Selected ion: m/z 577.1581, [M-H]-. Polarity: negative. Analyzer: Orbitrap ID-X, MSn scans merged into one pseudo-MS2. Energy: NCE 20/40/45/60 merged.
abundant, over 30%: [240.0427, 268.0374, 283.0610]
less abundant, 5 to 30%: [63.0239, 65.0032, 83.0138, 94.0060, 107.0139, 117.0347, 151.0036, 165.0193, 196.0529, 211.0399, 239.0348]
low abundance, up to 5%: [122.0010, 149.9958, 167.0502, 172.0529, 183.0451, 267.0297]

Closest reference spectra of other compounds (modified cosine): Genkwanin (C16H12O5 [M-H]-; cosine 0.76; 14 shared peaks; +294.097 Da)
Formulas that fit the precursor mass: C20H36ClF4O10P (-2.9 ppm), C22H28F2N4O12 (-3.1 ppm), C27H30O14 (+3.1 ppm), C34H36Cl2S2 (+3.2 ppm); 390 CHNOPSFCl formulas within 5 ppm
Give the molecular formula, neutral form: C27H30O14
What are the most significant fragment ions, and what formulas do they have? 283.0610 C16H11O5-; 268.0374 C15H8O5-; 240.0427 C14H8O4-; 239.0348 C14H7O4-; 63.0239 C5H3-
Ontology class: Flavonoids
Tentative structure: COc1cc(OC2OC(COC3OCC(O)C(O)C3O)C(O)C(O)C2O)c2c(=O)cc(-c3ccc(O)cc3)oc2c1
Annotated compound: Yuankanin
Known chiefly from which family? Thymelaeaceae
